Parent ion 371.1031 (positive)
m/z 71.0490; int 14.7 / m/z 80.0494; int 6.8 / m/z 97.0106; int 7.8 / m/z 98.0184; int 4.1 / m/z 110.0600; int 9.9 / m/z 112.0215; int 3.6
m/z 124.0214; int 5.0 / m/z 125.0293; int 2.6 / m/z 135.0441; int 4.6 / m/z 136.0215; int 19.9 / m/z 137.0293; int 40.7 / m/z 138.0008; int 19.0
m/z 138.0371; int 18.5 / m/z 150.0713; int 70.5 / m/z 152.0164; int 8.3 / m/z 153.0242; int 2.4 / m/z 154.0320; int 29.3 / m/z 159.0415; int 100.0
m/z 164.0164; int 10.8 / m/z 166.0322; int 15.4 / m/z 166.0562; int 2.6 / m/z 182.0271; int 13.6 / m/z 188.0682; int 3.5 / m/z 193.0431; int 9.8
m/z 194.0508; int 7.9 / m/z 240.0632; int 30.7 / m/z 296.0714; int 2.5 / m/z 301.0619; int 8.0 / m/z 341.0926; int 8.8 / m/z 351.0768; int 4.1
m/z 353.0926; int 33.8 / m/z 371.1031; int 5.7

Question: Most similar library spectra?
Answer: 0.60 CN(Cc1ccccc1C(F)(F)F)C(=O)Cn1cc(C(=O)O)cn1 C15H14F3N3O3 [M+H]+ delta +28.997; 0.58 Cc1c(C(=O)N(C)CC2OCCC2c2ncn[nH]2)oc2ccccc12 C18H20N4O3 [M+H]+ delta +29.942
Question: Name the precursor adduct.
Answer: [M+H]+
Question: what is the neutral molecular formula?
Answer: C17H17F3N2O2S
Question: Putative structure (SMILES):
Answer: CN(Cc1ccccc1C(F)(F)F)C(=O)c1cnc(C2CCCO2)s1
Question: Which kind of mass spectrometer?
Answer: Orbitrap ID-X
Question: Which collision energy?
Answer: 45% (normalized)
